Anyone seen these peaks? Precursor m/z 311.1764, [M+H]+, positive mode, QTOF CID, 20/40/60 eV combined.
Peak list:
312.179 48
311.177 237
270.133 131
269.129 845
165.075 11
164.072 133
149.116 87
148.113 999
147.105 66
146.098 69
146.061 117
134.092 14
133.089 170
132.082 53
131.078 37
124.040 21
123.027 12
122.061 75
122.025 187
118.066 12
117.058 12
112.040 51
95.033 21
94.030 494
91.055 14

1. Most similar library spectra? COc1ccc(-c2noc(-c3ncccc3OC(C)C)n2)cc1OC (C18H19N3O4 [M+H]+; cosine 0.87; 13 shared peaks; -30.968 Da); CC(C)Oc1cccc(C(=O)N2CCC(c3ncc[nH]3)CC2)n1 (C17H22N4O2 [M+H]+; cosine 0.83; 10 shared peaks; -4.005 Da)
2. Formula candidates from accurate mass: C19H22N2O2 (+3.2 ppm), C13H24F2N2O4 (-4.2 ppm), C14H20F2N6 (-8.5 ppm), C9H26N8S2 (-9.9 ppm); 26 CHNOPSFCl formulas within 10 ppm
3. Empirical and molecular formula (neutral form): C19H22N2O2
4. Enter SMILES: Cc1cc2c(cc1C)N(C(=O)c1ncccc1OC(C)C)CC2
